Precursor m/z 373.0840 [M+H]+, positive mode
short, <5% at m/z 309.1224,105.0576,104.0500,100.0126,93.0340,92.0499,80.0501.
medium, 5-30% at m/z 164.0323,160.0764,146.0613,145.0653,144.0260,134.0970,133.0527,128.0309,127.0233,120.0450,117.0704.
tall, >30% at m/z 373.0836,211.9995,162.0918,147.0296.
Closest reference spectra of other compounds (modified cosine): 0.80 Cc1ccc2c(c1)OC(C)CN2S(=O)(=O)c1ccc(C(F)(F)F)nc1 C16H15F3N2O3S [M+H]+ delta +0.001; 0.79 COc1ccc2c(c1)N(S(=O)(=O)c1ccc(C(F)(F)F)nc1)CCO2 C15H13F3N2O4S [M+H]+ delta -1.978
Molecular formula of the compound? C16H15F3N2O3S
Write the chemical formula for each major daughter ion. 211.9995 C6H5F3NO2S+, 162.0918 C10H12NO+, 133.0527 C8H7NO+
Enter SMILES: CCC1CN(S(=O)(=O)c2ccc(C(F)(F)F)nc2)c2ccccc2O1
MS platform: Bruker timsTOF Pro 2
Collision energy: stepped 20/40/60 eV
